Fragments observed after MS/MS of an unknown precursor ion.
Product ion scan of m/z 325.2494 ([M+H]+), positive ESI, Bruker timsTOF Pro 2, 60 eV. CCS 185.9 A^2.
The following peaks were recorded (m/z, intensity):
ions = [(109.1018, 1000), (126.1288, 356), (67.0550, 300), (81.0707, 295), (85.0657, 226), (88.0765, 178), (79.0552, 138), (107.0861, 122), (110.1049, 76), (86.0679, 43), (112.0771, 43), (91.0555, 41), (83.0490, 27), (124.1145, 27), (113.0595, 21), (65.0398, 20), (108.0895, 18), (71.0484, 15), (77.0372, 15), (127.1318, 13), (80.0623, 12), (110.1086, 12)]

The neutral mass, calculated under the [M+H]+ assumption, is 325.2494 - 1.0073 = 324.2421 Da.
There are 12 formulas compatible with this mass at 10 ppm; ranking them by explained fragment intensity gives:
C18H32N2O3 +2.6 ppm, 95%
C16H29FN6 -5.1 ppm, 85%
C23H32O -9.8 ppm, 74%
C12H33N6O2P +5.7 ppm, 28%
C11H29FN8O2 +7.3 ppm, 28%
C16H29FN6 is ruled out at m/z 85.0657, a fragment that C18H32N2O3 explains as C5H9O+.
Record: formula C18H32N2O3; mass accuracy +2.6 ppm; RDBE 4; chosen by fragment support.
Proposed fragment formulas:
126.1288 C8H16N+, loss of C10H17NO3
112.0771 C6H10NO+, loss of C12H23NO2
109.1018 C8H13+, loss of C10H20N2O3
107.0861 C8H11+, loss of C10H22N2O3
88.0765 C4H10NO+, loss of C14H23NO2
85.0657 C5H9O+, loss of C13H24N2O2
81.0707 C6H9+, loss of C12H24N2O3
79.0552 C6H7+, loss of C12H26N2O3
67.0550 C5H7+, loss of C13H26N2O3
The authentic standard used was N-{[(1r,4r)-4-(butanamidomethyl)cyclohexyl]methyl}oxane-4-carboxamide, C18H32N2O3, SMILES CCCC(=O)NCC1CCC(CNC(=O)C2CCOCC2)CC1.
